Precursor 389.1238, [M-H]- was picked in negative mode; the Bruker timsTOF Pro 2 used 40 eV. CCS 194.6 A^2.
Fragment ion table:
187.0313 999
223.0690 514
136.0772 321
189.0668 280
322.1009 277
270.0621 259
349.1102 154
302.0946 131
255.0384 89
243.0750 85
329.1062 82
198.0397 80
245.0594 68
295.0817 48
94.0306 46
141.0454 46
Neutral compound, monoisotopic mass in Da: 390.1304
Parent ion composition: C19H16F3N4O2-
For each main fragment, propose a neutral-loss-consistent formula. 349.1102 C19H14FN4O2-; 329.1062 C19H13N4O2-; 302.0946 C18H12N3O2-; 295.0817 C13H10F3N4O-; 141.0454 C9H5N2-; 136.0772 C8H10NO-
Assignment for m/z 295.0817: C13H10F3N4O-
Which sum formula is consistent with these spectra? C19H17F3N4O2
Rings/DBs: 12
Give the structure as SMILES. CC(C)c1cc(C(=O)Nc2cnn(-c3ccccc3)c2C(F)(F)F)cc(O)n1
